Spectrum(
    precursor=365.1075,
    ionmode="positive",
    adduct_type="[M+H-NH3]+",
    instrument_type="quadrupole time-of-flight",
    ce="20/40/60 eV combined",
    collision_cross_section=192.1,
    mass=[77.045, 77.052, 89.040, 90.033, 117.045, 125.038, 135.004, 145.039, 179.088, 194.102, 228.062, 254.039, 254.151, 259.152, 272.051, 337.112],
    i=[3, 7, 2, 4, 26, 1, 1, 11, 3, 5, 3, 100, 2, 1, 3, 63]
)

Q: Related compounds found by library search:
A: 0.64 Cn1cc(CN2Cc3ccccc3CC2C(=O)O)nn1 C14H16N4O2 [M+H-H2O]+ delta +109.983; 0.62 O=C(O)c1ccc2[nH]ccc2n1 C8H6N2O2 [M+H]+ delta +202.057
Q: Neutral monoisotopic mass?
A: 381.1259
Q: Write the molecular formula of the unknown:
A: C19H19N5O2S
Q: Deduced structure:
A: NC(=O)C1CCCCN1C(=O)c1nc(-c2cccs2)n(-c2ccccc2)n1
